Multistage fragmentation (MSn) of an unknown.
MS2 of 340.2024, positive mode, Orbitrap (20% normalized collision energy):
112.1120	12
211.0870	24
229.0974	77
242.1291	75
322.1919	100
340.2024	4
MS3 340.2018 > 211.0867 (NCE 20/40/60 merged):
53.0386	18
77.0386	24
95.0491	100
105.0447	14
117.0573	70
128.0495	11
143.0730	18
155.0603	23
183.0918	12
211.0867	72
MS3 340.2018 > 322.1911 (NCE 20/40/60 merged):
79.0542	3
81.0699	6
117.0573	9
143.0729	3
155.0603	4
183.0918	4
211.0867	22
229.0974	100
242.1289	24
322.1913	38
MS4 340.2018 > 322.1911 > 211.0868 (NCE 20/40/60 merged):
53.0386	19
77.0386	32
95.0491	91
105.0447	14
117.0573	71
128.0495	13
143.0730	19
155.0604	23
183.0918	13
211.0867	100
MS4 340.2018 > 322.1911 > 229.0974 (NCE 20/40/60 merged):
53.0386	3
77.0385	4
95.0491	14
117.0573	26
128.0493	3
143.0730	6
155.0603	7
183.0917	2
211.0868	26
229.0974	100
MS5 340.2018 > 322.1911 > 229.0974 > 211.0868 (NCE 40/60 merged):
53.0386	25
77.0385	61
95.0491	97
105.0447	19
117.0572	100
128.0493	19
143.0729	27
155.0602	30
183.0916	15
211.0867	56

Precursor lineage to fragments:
C20H26N3O2+ -(C7H15NO)-> C13H11N2O+
C20H26N3O2+ -(H2O)-> C20H24N3O+ -(C7H13N)-> C13H11N2O+
What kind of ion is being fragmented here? [M+H]+. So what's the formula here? C20H25N3O2. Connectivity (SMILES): CN(CC1(O)CCCC1)C(=O)c1nn(-c2ccccc2)c2c1CCC2.
